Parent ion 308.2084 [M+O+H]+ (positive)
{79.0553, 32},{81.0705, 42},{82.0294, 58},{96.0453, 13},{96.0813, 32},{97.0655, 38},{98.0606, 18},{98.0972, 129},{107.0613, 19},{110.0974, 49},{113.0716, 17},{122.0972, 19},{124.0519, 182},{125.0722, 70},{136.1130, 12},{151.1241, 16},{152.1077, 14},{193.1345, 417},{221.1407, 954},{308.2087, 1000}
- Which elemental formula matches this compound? C15H25N5O
- Main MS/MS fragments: 221.1407 C11H17N4O+, 193.1345 C11H17N2O+, 124.0519 C5H6N3O+, 98.0972 C6H12N+, 82.0294 C4H4NO+
- Groups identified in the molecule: amide, tertiary amine, pyrrolidine
- Propose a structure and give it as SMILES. Cn1nncc1CC(=O)N1CCCC(N2CCCC2)CC1
- Instrument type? Bruker timsTOF Pro 2
- Energy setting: stepped 20/40/60 eV
- CCS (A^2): 163.4
